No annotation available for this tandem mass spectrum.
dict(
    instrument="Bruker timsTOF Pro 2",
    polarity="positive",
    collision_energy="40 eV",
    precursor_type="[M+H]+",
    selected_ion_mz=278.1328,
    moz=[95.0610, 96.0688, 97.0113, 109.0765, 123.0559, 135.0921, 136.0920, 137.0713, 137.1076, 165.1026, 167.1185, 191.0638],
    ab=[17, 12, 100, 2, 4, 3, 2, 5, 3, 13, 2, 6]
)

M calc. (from [M+H]+): 278.1328 - 1.0073 = 277.1255 Da
Accurate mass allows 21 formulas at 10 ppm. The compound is C14H19N3OS (+2.3 ppm, 7 rings plus double bonds).
What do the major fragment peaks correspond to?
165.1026 C9H13N2O+, loss of C5H7NS
137.0713 C7H9N2O+, loss of C7H11NS
135.0921 C8H11N2+, loss of C6H9NOS
123.0559 C6H7N2O+, loss of C8H13NS
97.0113 C5H5S+, loss of C9H15N3O
96.0688 C5H8N2+, loss of C9H12NOS
95.0610 C5H7N2+, loss of C9H13NOS
Portions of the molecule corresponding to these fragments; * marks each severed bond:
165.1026 *C1CCCOC1c1nccn1C
137.0713 *CCOC(*)c1nccn1C
123.0559 *COC(*)c1nccn1C
97.0113 *Cc1ccsc1
Spectrum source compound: Cn1ccnc1C1OCCCC1NCc1ccsc1, C14H19N3OS.
